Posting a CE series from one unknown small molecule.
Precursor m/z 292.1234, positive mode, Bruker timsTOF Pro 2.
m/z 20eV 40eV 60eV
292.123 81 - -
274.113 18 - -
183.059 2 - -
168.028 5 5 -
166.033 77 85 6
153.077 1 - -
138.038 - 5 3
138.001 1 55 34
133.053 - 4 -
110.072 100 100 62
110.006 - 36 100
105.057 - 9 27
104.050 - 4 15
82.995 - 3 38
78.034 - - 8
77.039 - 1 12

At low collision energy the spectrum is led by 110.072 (C5H8N3+); at high energy, 110.006 (C5H4NS+) takes over.
1. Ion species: [M+H]+
2. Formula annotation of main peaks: 274.113 C13H16N5S+, 166.033 C8H8NOS+, 138.001 C6H4NOS+, 110.072 C5H8N3+, 110.006 C5H4NS+
3. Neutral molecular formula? C13H17N5OS
4. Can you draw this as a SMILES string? CCSc1ccc(C(=O)NCCc2nncn2C)cn1
